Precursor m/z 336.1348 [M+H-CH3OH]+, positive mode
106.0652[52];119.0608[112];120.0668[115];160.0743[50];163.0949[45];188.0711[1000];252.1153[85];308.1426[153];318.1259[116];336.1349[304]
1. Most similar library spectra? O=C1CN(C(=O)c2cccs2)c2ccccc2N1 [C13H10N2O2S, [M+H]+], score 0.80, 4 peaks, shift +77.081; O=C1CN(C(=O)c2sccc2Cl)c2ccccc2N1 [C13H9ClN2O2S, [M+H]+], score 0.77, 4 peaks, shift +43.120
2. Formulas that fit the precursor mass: C20H21N3O4 (+1.4 ppm), C15H22ClN7O2 (+3.8 ppm), C10H22ClF4N7O (+7.3 ppm), C16H17N9O2 (+8.8 ppm), C23H23ClFN (+9.3 ppm); 76 CHNOPSFCl formulas within 10 ppm
3. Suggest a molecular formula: C20H21N3O4
4. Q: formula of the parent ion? C19H18N3O3+
5. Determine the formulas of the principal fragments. 318.1259 C19H16N3O2+; 308.1426 C18H18N3O2+; 252.1153 C15H14N3O+; 188.0711 C11H10NO2+; 119.0608 C7H7N2+
6. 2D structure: COCc1cccc(NC(=O)CCC(=O)N2CC(=O)Nc3ccccc32)c1
7. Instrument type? Bruker timsTOF Pro 2
8. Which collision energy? 20 eV
9. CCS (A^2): 165.7
